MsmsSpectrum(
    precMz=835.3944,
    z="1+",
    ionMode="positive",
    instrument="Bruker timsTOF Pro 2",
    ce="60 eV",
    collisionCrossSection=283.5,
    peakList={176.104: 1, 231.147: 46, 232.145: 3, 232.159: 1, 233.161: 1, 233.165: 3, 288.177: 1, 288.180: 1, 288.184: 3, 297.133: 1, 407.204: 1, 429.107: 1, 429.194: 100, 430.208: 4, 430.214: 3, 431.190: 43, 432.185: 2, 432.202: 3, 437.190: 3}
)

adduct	[2M+Na]+
neutral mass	406.2023
formula	C22H31ClN2O3
precursor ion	C44H62Cl2N4NaO6+
smiles	Cc1cc(Cl)ccc1OC(C)C(=O)N1CCC(NC(=O)C2CCCCC2)CC1
